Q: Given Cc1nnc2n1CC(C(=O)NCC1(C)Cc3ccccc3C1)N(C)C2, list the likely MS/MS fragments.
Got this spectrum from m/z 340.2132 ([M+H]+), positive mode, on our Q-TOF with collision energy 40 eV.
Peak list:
- +++, over 30%: 151.0986
- ++, 5 to 30%: 110.0720, 125.0832, 134.0724, 145.1021, 179.0935, 340.2140
- +, up to 5%: 84.0569, 96.0566, 117.0708, 123.0924, 153.1143
CCS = 177.9
